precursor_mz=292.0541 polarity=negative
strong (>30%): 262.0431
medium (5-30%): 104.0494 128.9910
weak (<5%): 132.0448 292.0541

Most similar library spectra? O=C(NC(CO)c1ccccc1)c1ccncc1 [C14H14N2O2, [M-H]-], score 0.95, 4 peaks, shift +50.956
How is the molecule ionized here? [M-H]-
Possible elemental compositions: C8H15N5O3S2 (-0.9 ppm), C15H13ClFNO2 (-1.7 ppm), C9H13F5NO2P (+3.3 ppm), C9H18Cl2FNO4 (+5.7 ppm), C6H14F3N5OS2 (+7.5 ppm); 47 CHNOPSFCl formulas within 10 ppm
Write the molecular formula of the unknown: C15H13ClFNO2
What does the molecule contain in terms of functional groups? amide, alcohol, benzene ring, aryl fluoride, aryl chloride
SMILES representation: O=C(NC(CO)c1ccccc1)c1ccc(F)c(Cl)c1
Instrument: Bruker timsTOF Pro 2
Collision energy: 20/40/60 eV combined
CCS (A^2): 189.0
